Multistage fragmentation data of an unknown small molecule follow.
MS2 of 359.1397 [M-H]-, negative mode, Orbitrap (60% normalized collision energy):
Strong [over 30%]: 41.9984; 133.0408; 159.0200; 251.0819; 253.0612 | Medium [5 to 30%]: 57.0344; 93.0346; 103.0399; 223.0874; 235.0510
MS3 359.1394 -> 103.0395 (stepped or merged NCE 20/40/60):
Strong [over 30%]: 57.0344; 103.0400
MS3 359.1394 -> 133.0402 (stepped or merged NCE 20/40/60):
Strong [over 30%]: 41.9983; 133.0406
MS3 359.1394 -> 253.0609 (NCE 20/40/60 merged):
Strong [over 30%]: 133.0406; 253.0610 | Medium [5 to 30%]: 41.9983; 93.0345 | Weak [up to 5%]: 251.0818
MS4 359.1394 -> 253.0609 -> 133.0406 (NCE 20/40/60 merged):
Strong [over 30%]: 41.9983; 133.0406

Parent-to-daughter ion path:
C22H19N2O3- -(C15H14O2)-> C7H5N2O-
C22H19N2O3- -(C8H10)-> C14H9N2O3- -(C7H4O2)-> C7H5N2O-
1. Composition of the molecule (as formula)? C22H20N2O3
2. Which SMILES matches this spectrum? COc1ccccc1C(=O)Nc1cccc(NC(=O)c2cccc(C)c2)c1
